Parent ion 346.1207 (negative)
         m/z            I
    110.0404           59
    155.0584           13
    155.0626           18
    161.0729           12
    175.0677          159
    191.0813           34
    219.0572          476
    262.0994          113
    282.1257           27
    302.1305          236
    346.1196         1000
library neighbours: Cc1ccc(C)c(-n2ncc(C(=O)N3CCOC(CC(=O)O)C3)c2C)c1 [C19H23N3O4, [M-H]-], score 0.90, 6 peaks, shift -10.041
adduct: [M-H]-
candidate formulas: C17H18FN3O4 (-0.5 ppm), C11H27FN3O2PS2 (+3.9 ppm), C12H27ClNO6P (+4.4 ppm); 77 CHNOPSFCl formulas within 10 ppm
formula: C17H18FN3O4
smiles: Cc1c(C(=O)N2CCOC(CC(=O)O)C2)cnn1-c1ccccc1F
instrument: Bruker timsTOF Pro 2
collision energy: 20 eV
ccs: 187.3
